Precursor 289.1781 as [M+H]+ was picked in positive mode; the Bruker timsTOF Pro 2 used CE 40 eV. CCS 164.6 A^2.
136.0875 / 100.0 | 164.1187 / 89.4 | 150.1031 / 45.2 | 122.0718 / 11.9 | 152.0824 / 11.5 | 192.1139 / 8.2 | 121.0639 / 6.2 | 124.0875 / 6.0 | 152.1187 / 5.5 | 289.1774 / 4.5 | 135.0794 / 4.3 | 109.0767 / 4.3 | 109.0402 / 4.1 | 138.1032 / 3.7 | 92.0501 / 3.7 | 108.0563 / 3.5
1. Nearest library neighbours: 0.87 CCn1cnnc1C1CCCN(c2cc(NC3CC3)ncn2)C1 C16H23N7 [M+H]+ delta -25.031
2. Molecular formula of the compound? C14H20N6O
3. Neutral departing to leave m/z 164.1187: C5H7N3O
4. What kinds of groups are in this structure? methoxy, piperidine, pyrimidine
5. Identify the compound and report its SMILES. CCn1cnnc1C1CCCN(c2nccc(OC)n2)C1
